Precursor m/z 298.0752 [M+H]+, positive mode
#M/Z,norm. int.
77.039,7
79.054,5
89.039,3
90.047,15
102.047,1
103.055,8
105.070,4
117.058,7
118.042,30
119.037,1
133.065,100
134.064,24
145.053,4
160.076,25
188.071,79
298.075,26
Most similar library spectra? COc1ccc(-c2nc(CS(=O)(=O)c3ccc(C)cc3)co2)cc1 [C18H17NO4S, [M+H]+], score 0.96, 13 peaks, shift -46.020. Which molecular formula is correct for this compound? C13H15NO5S. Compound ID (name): 2-{[2-(4-methoxyphenyl)-1,3-oxazol-4-yl]methanesulfonyl}ethan-1-ol. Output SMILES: COc1ccc(-c2nc(CS(=O)(=O)CCO)co2)cc1. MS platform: Bruker timsTOF Pro 2. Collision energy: 20/40/60 eV combined. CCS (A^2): 165.4.
